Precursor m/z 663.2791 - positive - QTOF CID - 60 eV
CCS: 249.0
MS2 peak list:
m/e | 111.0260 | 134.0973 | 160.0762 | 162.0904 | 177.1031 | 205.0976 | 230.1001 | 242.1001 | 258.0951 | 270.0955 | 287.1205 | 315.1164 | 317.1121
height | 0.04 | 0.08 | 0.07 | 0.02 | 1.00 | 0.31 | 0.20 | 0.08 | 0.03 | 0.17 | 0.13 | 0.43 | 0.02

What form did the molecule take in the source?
[2M+H]+
Give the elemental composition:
C17H21N3O2S
Top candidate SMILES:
Cc1ccc(NC(C)C(=O)NCCc2cccs2)cc1C(N)=O
